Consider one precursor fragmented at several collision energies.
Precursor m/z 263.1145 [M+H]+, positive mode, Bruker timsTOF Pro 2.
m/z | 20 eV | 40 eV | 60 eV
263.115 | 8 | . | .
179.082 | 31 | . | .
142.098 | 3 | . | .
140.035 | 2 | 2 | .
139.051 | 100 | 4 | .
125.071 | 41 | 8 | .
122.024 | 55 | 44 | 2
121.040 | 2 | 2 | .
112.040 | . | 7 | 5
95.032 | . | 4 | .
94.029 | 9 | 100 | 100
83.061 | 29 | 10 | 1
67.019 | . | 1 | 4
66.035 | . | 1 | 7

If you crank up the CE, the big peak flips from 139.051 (C6H7N2O2+) to 94.029 (C5H4NO+).
Fragmentation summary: 179.082 C9H11N2O2+; 139.051 C6H7N2O2+; 125.071 C6H9N2O+; 122.024 C6H4NO2+; 94.029 C5H4NO+; 83.061 C4H7N2+
So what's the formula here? C12H14N4O3
Suggested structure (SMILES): Cc1nc(C(C)(C)NC(=O)c2ncccc2O)no1
Putative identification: 3-hydroxy-N-[2-(5-methyl-1,2,4-oxadiazol-3-yl)propan-2-yl]pyridine-2-carboxamide
